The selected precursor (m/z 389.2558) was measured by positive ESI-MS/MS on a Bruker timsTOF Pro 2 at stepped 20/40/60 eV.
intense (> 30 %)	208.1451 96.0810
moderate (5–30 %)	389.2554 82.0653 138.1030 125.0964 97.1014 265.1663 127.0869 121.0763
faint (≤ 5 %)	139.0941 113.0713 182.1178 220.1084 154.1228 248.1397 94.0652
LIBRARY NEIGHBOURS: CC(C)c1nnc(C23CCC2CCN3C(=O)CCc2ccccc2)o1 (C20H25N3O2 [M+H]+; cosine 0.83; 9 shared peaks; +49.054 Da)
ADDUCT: [M+H]+
FORMULA: C21H32N4O3
FRAGMENTS: 208.1451 C11H18N3O+; 96.0810 C6H10N+; 82.0653 C5H8N+
GROUPS: amide; pyrrolidine
SMILES: O=C(CC1CCCCC1)NCC(=O)N1CCC2CCC21c1nnc(C(C)C)o1
